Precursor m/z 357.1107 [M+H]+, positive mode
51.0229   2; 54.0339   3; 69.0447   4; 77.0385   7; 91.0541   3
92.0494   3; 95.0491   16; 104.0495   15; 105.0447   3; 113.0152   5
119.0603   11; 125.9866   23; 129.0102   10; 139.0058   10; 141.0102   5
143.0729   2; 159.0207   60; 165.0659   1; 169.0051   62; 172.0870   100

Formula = C18H17ClN4O2
Diagnostic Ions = 77.0385 = phenyl
Rdbe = 12
Smiles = COc1cc(Cl)cc(C(=O)NCCc2nc(-c3ccccc3)n[nH]2)c1
Instrument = Orbitrap ID-X
Collision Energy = NCE 60
